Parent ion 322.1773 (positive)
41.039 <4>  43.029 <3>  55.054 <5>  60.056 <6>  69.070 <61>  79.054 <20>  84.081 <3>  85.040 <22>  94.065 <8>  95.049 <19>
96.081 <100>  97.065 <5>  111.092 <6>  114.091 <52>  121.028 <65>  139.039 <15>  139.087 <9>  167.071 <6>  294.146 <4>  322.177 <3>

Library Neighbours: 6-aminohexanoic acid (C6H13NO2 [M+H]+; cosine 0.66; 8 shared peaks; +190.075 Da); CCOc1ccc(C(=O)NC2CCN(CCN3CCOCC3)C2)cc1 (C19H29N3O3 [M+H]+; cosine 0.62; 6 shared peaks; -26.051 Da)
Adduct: [M+H]+
Formula: C16H23N3O4
Precursor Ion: C16H24N3O4+
Fragments: 121.028 C7H5O2+, 96.081 C6H10N+, 69.070 C5H9+
Class: Benzene and substituted derivatives / Benzoic acids and derivatives
Smiles: CCOC(=O)c1ccc(OC(=O)CCCCCN=C(N)N)cc1
Name: gabexate
Instrument: Orbitrap ID-X
Collision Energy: 45% (normalized)
